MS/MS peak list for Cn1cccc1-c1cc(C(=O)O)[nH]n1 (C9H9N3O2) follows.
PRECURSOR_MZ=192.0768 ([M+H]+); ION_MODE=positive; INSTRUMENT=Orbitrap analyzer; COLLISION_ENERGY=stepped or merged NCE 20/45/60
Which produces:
51.023 0.03 / 65.038 0.07 / 78.034 0.02 / 81.057 0.02 / 91.054 0.08 / 92.049 0.04 / 94.065 0.05 / 117.057 0.09 / 118.065 0.33 / 119.060 0.28 / 174.066 0.10 / 192.077 1.00
